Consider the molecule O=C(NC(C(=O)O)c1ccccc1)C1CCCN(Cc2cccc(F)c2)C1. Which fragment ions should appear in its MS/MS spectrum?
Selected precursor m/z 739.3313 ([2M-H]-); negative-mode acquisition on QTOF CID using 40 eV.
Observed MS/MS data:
{"mz": 188.108, "i": 6} [C12H14NO-]
{"mz": 305.165, "i": 8} [C20H21N2O-]
{"mz": 325.172, "i": 100} [C20H22FN2O-]
{"mz": 369.162, "i": 3} [C21H22FN2O3-]
CCS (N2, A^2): 267.2
